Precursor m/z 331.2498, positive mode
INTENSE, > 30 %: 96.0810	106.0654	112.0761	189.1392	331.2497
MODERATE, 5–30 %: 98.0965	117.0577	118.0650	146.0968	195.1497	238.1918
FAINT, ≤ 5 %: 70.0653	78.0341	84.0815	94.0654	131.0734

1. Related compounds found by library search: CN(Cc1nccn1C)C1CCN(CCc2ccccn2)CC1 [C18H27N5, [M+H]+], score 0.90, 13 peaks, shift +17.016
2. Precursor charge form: [M+H]+
3. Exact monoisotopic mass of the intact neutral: 330.2420
4. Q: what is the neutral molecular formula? C19H30N4O
5. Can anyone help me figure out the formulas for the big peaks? 195.1497 C11H19N2O+; 189.1392 C12H17N2+; 112.0761 C6H10NO+; 106.0654 C7H8N+; 96.0810 C6H10N+
6. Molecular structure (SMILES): CN(CCN1CCCC1=O)C1CCN(CCc2ccccn2)CC1
7. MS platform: Bruker timsTOF Pro 2
8. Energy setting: stepped 20/40/60 eV
9. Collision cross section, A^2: 179.1
